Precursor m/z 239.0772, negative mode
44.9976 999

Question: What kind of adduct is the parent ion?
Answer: [M+HCOO]-
Question: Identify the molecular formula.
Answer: C7H14O6
Question: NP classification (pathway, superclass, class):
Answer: Carbohydrates / Polyols / Cyclitols
Question: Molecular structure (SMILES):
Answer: COC1C(O)C(O)C(O)C(O)C1O
Question: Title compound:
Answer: L-Quebrachitol
Question: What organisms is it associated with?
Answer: Glycine max, Medicago sativa, Viscum album, among others
Question: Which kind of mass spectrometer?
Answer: Orbitrap ID-X
Question: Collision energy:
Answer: NCE 60%
